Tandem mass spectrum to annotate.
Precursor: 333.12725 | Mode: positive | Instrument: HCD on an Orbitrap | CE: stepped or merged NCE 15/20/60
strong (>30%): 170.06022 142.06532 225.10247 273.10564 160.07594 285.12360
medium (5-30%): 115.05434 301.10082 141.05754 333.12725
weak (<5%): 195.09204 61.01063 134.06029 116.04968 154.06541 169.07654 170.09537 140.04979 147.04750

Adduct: [M+H]+
Formula: C17H20N2O3S
Smiles: COC(=O)C(CCSC)NC(=O)c1cccc(-n2cccc2)c1
